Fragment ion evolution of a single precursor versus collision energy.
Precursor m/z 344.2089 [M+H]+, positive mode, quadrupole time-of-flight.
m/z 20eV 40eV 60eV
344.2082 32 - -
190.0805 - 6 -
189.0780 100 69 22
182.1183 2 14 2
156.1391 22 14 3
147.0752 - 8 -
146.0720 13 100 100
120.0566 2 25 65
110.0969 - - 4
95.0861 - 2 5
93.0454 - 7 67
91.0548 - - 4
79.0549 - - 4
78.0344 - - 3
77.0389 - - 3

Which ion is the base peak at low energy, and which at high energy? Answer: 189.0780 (C9H9N4O+) and 146.0720 (C8H8N3+), respectively.
fragments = 189.0780 C9H9N4O+; 182.1183 C10H16NO2+; 156.1391 C9H18NO+; 146.0720 C8H8N3+; 120.0566 C6H6N3+; 93.0454 C5H5N2+
formula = C18H25N5O2
smiles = CC(NC(=O)N1CCC(C2CCOCC2)C1)c1nnc2ccccn12
